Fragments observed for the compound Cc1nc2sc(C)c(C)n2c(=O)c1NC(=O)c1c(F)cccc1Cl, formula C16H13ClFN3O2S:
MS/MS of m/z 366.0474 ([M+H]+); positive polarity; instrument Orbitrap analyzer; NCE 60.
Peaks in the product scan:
167.064 100
156.985 69
165.048 60
348.037 24
293.032 15
113.017 14
193.043 13
138.037 12
153.048 11
168.001 11
139.032 9
53.038 8
87.026 8
140.053 8
267.015 7
67.018 7
